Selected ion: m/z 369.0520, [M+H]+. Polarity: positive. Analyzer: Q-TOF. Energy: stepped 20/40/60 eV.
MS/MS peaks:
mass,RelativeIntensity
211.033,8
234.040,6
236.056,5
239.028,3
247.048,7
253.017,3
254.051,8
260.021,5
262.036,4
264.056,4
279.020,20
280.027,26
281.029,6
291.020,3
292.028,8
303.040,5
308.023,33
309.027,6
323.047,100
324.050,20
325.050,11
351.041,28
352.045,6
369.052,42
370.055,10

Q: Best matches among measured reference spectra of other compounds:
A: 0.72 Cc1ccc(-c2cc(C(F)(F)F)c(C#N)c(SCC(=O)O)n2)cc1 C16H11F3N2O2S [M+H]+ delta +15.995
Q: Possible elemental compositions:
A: C24H7F3O (-0.5 ppm), C16H11F3N2O3S (+1.3 ppm), C11H18ClN4O4PS (-7.5 ppm); 183 CHNOPSFCl formulas within 10 ppm
Q: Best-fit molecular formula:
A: C16H11F3N2O3S
Q: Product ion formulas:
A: 351.041 C16H10F3N2O2S+; 323.047 C15H10F3N2OS+; 308.023 C14H7F3N2OS+
Q: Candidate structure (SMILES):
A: COc1ccc(-c2cc(C(F)(F)F)c(C#N)c(SCC(=O)O)n2)cc1
